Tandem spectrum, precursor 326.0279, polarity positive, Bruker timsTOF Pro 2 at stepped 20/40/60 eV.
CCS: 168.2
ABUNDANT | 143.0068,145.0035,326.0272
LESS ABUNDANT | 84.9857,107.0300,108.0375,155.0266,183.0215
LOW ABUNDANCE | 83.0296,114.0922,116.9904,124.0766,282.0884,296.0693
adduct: [M+H]+
formula: C12H9ClFN5OS
smiles: Cc1nn2c(SCc3cc(Cl)ccc3F)nnc2nc1O
name: 3-{[(5-chloro-2-fluorophenyl)methyl]sulfanyl}-6-methyl-[1,2,4]triazolo[4,3-b][1,2,4]triazin-7-ol
